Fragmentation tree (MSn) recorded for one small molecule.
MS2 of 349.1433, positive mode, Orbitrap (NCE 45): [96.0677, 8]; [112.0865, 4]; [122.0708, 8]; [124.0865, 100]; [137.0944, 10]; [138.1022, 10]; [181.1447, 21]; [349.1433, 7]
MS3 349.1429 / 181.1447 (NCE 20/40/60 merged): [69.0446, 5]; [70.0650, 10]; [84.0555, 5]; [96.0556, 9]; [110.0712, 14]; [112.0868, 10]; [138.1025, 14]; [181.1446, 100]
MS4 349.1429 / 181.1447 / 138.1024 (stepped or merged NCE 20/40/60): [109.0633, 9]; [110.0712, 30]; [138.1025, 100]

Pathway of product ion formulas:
C17H22ClN4O2+, minus C8H5ClO2 gives C9H17N4+, minus C2H5N gives C7H12N3+
adduct	[M+H]+
formula	C17H21ClN4O2
smiles	CCn1ccnc1N1CCN(C(=O)COc2ccc(Cl)cc2)CC1
